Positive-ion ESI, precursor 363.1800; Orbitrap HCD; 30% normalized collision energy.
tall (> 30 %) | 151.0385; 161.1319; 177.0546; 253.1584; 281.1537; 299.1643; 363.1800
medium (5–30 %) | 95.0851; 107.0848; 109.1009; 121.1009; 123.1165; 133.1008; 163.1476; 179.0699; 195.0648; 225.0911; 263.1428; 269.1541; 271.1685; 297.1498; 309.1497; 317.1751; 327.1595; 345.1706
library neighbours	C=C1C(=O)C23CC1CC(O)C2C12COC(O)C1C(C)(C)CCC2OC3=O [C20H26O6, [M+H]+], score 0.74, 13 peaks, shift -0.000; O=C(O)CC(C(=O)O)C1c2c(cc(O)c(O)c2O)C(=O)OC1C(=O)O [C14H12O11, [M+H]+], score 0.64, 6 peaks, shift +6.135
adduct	[M+H]+
neutral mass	362.1729
formula	C20H26O6
class	Lipids and lipid-like molecules > Prenol lipids
smiles	C=C1C(=O)C23C(=O)OC4CCC(C)(C)C5C(O)OCC45C2CCC1C3O
name	Enmein, 13-deoxy-19-hydroxy-, (19R)-
